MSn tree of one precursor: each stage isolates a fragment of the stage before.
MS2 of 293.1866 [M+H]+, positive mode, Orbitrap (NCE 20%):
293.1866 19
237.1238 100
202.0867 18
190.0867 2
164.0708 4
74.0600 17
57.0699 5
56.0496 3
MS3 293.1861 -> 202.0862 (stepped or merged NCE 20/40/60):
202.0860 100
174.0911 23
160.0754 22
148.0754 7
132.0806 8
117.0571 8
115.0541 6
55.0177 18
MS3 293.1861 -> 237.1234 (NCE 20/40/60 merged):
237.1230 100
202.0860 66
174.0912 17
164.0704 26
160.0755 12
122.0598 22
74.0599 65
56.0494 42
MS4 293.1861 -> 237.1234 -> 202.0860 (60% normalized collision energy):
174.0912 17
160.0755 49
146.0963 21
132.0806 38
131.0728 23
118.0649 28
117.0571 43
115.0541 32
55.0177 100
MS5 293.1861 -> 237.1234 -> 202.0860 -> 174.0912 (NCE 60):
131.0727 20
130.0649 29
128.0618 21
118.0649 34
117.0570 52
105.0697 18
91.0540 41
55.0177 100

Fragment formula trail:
C16H25N2O3+ -(C4H13NO)-> C12H12NO2+
C16H25N2O3+ -(C4H8)-> C12H17N2O3+ -(H5NO)-> C12H12NO2+ -(CO)-> C11H12NO+
Formula: C16H24N2O3
Smiles: CC(C)(C)NCC(O)COc1cccc2c1CCC(=O)N2
Name: Carteolol
